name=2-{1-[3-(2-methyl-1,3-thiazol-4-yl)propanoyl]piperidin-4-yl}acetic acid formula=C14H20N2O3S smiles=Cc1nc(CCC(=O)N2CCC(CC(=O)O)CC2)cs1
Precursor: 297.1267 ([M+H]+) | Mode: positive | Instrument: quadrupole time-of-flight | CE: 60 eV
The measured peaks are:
{70.9953, 49}; {72.9915, 3}; {82.0653, 13} "C5H8N+"; {85.0108, 60}; {87.0062, 2}; {112.0218, 100} "C5H6NS+"; {114.0177, 5}; {126.0377, 89} "C6H8NS+"; {128.0331, 5}; {154.0330, 9} "C7H8NOS+".
CCS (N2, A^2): 171.1
